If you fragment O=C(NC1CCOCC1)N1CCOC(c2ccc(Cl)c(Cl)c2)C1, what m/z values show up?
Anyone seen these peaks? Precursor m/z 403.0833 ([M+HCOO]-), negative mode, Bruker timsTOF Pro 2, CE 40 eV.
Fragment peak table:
84.0471/2 "C4H6NO-"
144.9628/8 "C6H3Cl2-"
158.9747/3
173.9640/38 "C7H4Cl2O-"
186.9721/100 "C8H5Cl2O-"
200.0038/50 "C9H8Cl2N-"
227.9969/5 "C10H8Cl2NO-"
230.0148/80 "C10H10Cl2NO-"
231.0139/2
